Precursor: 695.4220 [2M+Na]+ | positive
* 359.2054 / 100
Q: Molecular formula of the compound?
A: C17H28N4O3
Q: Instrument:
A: Bruker timsTOF Pro 2
Q: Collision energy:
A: 40 eV
Q: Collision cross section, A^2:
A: 254.1
